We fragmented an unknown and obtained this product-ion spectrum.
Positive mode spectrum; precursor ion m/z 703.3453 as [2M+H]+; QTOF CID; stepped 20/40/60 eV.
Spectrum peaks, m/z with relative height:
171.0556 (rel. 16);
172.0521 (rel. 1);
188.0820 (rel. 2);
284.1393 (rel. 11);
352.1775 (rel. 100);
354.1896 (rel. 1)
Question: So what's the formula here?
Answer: C19H21N5O2
Question: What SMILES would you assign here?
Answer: O=C(NC1CC(Cn2ccnc2)CC1O)c1ccc(-c2cn[nH]c2)cc1
